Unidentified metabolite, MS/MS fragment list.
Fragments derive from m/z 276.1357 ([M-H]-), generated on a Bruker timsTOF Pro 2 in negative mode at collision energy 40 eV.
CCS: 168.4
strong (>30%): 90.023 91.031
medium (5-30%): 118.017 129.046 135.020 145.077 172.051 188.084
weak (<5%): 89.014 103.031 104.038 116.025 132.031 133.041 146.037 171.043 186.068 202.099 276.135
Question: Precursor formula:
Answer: C14H18N3O3-
Question: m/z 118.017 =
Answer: C6H2N2O-
Question: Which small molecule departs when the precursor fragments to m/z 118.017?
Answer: C8H16NO2
Question: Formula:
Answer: C14H19N3O3
Question: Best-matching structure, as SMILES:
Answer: COCC1CN(C(=O)c2cc(C#N)c[nH]2)CC(C)(C)O1
Question: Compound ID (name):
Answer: 5-[6-(methoxymethyl)-2,2-dimethylmorpholine-4-carbonyl]-1H-pyrrole-3-carbonitrile
